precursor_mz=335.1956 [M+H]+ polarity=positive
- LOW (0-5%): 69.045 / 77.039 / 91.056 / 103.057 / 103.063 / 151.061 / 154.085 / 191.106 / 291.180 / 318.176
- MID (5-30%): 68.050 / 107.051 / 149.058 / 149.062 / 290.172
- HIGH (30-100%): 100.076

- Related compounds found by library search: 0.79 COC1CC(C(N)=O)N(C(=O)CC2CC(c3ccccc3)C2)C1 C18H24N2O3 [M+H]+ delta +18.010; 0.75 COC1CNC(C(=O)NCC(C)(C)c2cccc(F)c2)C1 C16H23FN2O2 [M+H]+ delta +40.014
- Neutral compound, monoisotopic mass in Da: 334.1893
- Formulas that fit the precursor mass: C19H27FN2S (+1.3 ppm), C18H29ClF2O (+2.5 ppm), C18H26N2O4 (-2.8 ppm), C9H22F4N8O (+9.1 ppm); 27 CHNOPSFCl formulas within 10 ppm
- What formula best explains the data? C18H26N2O4
- Which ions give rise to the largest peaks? 149.062 C9H9O2+, 107.051 C7H7O+, 100.076 C5H10NO+, 77.039 C6H5+, 68.050 C4H6N+
- Can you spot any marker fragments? 91.056 = benzyl/tropylium, 77.039 = phenyl
- Which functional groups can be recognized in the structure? amide; methoxy; benzene ring; pyrrolidine
- What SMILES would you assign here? COC1CC(C(N)=O)N(C(=O)CCOc2ccc(C(C)C)cc2)C1
- Instrument: Bruker timsTOF Pro 2
- CE: stepped 20/40/60 eV
- Collision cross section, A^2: 188.1
